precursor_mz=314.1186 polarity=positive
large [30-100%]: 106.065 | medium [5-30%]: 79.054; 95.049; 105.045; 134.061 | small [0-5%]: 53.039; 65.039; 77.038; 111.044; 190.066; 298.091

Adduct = [M+H-H2O]+
Candidate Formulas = C11H26NO6PS (+0.1 ppm), C21H17NO3 (+3.2 ppm), C13H18F5NO3 (+3.6 ppm), C19H19F2NS (+3.8 ppm); 30 CHNOPSFCl formulas within 5 ppm
Formula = C21H17NO3
Fragments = 134.061 C8H8NO+, 106.065 C7H8N+, 95.049 C6H7O+
Smiles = CN(C(=O)c1ccccc1-c1ccccc1C(=O)O)c1ccccc1
Instrument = Orbitrap ID-X
Collision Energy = NCE 60%
